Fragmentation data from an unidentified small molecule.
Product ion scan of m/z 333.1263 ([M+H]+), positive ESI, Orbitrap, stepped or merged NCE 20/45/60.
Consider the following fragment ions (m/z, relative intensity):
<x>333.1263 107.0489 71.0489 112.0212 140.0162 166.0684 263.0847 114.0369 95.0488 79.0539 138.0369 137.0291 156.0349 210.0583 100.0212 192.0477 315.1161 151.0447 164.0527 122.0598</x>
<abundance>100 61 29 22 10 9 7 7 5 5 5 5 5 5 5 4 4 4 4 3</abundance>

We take [M+H]+, so the intact neutral weighs 333.1263 - 1.0073 = 332.1190 Da.
Accurate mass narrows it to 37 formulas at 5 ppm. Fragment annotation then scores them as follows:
C12H21ClN6OS +1.3 ppm, 98%
C17H20N2O3S -1.3 ppm, 100%
C11H21N6O2PS +1.8 ppm, 98%
C10H17FN8O2S +3.3 ppm, 98%
C10H20N8OS2 -3.4 ppm, 100%
Candidates C17H20N2O3S and C10H20N8OS2 explain the spectrum equally; C17H20N2O3S is correct (-1.3 ppm, RDBE 9).
Assigned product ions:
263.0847 C13H15N2O2S+, loss of C4H6O
166.0684 C9H12NS+, loss of C8H9NO3
140.0162 C6H6NOS+, loss of C11H15NO2
114.0369 C5H8NS+, loss of C12H13NO3
112.0212 C5H6NS+, loss of C12H15NO3
107.0489 C7H7O+, loss of C10H14N2O2S
95.0488 C6H7O+, loss of C11H14N2O2S
79.0539 C6H7+, loss of C11H14N2O3S
71.0489 C4H7O+, loss of C13H14N2O2S
Final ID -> Cc1nc(C2CCCOC2)sc1C(=O)NCc1cccc(O)c1 | C17H20N2O3S
